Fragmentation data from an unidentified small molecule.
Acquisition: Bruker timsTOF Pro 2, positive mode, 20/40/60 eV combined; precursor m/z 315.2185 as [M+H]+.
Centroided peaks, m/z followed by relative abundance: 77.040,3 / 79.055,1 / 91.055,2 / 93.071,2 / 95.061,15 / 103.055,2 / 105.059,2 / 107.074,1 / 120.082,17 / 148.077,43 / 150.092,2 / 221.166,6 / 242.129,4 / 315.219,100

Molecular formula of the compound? C18H26N4O. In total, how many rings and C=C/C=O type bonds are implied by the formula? 8. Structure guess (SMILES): Cc1cc(C)nc(C)c1C(=O)N(Cc1cnn(C)c1)CC(C)C.
